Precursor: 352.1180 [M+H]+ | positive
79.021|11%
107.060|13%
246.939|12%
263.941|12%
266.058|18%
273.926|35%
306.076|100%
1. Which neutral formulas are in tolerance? C20H17NO5 (+0.1 ppm), C11H19FN5O5P (-0.2 ppm), C17H18FNO6 (-3.1 ppm), C14H26NO3PS2 (+4.4 ppm); 41 CHNOPSFCl formulas within 5 ppm
2. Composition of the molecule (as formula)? C20H17NO5
3. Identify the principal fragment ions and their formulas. 306.076 C18H12NO4+, 266.058 C16H10O4+
4. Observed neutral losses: C2H6O (ethanol) to 306.076
5. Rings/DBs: 13
6. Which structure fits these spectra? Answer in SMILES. CCOC(=O)c1c(-c2ccc(OC)cc2)oc2ccc(OCC#N)cc12
7. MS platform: Orbitrap ID-X
8. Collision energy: 30% (normalized)
